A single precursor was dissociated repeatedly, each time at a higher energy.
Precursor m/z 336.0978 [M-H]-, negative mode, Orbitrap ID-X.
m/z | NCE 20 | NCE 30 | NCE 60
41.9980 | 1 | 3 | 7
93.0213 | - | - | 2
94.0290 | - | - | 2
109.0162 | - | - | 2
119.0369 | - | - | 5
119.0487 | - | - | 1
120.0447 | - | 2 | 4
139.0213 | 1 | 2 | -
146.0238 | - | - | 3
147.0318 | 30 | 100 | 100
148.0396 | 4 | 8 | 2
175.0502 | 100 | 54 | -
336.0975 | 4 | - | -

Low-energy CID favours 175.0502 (C9H7N2O2-), whereas high-energy CID favours 147.0318 (C8H5NO2-).
Q: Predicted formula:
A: C18H15N3O4
Q: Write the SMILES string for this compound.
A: CC(=O)c1cccc(NC(=O)Cn2nc(-c3ccco3)ccc2=O)c1
